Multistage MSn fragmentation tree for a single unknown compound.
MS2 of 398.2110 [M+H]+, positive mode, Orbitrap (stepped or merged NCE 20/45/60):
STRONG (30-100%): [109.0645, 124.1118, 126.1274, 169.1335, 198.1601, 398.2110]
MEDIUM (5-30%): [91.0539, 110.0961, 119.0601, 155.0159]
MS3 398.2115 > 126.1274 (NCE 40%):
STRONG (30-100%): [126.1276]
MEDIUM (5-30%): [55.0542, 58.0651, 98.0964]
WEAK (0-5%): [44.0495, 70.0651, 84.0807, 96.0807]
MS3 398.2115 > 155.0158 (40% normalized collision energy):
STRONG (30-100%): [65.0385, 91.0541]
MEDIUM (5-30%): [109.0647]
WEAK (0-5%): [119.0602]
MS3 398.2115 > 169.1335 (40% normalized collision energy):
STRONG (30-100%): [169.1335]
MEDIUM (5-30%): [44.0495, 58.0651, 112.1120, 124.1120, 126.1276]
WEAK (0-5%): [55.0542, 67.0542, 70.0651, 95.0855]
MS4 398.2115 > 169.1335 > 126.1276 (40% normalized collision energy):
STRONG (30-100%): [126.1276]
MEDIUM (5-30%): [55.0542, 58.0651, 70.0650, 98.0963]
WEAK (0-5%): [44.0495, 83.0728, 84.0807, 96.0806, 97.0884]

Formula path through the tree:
C19H32N3O4S+ -(C11H16N2O4S)-> C8H16N+
C19H32N3O4S+ -(C12H25N3O2)-> C7H7O2S+
C19H32N3O4S+ -(C10H15NO3S)-> C9H17N2O+ -(CHNO)-> C8H16N+
formula	C19H31N3O4S
smiles	Cc1ccc(S(=O)(=O)NC(C(=O)NCC2(C)CCN(C)CC2)C(C)O)cc1
